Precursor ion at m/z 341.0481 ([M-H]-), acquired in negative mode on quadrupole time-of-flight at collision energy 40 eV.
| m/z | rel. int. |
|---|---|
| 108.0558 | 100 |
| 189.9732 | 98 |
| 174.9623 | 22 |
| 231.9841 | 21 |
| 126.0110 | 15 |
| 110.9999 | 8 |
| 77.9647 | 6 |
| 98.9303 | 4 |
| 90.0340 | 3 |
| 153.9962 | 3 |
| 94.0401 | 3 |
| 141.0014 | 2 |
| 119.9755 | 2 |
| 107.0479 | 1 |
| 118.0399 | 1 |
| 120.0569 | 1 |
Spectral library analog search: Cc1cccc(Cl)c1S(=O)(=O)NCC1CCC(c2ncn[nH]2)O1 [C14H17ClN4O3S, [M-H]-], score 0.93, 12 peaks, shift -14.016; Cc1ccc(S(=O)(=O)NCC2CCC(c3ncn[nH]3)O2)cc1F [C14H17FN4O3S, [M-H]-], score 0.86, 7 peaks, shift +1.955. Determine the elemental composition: C13H15ClN4O3S. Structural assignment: O=S(=O)(NCC1CCC(c2ncn[nH]2)O1)c1ccccc1Cl.
